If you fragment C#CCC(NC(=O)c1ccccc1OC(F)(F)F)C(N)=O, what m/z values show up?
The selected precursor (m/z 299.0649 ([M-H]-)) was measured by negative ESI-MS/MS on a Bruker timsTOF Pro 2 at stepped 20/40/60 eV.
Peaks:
**major (over 30%)** 84.9907 [CF3O-]; 94.0301 [C5H4NO-]; 204.0278 [C8H5F3NO2-]
**moderate (5 to 30%)** 98.0118 [C3H2N2O2-]; 137.0361 [C6H5N2O2-]; 299.0657 [C13H10F3N2O3-]
CCS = 159.6
